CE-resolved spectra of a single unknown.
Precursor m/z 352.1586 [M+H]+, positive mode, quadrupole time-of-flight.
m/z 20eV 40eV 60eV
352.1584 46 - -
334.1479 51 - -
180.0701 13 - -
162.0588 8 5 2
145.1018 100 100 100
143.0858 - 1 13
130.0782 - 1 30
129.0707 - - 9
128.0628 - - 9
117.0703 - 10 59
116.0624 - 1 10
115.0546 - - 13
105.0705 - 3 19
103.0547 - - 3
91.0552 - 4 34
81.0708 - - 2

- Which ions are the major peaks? 334.1479 C18H24NO3S+; 180.0701 C6H14NO3S+; 145.1018 C11H13+; 143.0858 C11H11+; 130.0782 C10H10+; 117.0703 C9H9+; 115.0546 C9H7+; 105.0705 C8H9+
- What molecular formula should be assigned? C18H25NO4S
- Propose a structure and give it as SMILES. CC1(C(=O)NCC2(O)CCS(=O)(=O)CC2)CCc2ccccc2C1
